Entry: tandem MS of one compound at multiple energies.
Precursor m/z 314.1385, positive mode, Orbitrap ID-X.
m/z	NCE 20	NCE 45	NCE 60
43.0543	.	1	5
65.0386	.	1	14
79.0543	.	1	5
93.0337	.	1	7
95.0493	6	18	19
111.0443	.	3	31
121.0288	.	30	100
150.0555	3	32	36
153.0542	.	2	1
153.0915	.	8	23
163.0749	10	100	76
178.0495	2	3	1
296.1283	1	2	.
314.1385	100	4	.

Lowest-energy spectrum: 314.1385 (C18H20NO4+) on top. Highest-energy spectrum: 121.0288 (C7H5O2+) on top.
{"adduct": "[M+H]+", "fragments": "163.0749 C10H11O2+, 150.0555 C8H8NO2+, 121.0288 C7H5O2+, 95.0493 C6H7O+, 65.0386 C5H5+", "formula": "C18H19NO4", "smiles": "c1c(NC(=O)c2cccc(OCCC)c2)ccc2c1OCCO2", "name": "N-(2,3-dihydro-1,4-benzodioxin-6-yl)-3-propoxybenzamide"}
